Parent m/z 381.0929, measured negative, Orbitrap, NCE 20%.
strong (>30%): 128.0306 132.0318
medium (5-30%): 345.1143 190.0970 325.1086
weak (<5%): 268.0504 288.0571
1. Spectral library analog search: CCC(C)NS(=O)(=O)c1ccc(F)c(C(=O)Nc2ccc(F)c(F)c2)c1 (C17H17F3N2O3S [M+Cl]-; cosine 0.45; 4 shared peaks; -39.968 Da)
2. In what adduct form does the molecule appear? [M+Cl]-
3. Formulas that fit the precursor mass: C22H19ClN2 (-0.5 ppm), C17H16F2N4O2 (-1.8 ppm), C10H21F3N6S2 (+4.0 ppm); 43 CHNOPSFCl formulas within 5 ppm
4. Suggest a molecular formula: C17H16F2N4O2
5. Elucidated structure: CN(C)Cc1noc2ccc(NC(=O)Nc3c(F)cccc3F)cc12
